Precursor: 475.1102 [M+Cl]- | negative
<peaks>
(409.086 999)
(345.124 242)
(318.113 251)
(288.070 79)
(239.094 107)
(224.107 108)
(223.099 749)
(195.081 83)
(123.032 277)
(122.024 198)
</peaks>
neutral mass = 440.1406
formula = C23H24N2O5S
smiles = COc1ccc(OC)c(NS(=O)(=O)c2ccc(NC(=O)CCc3ccccc3)cc2)c1
instrument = Orbitrap ID-X
collision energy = NCE 60
